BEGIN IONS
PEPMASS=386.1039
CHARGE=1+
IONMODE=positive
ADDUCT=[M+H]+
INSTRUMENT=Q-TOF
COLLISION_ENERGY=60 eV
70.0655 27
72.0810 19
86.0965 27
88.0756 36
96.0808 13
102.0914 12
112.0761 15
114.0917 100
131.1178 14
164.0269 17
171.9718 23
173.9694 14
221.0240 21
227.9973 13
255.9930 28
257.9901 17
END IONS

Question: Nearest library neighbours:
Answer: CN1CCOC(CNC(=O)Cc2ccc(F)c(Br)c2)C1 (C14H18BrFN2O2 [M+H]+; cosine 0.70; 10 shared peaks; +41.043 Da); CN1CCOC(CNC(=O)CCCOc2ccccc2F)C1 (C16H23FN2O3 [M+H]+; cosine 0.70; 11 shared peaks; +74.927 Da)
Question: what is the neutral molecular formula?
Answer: C17H21Cl2N3O3
Question: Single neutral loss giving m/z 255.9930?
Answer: C6H14N2O
Question: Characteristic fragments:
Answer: 70.0655 = pyrrolinium (proline/pyrrolidine immonium)
Question: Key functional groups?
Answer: amide; lactam; tertiary amine; benzene ring; morpholine; aryl chloride
Question: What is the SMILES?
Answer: CN1CCOC(CNC(=O)C2CCN(c3ccc(Cl)c(Cl)c3)C2=O)C1
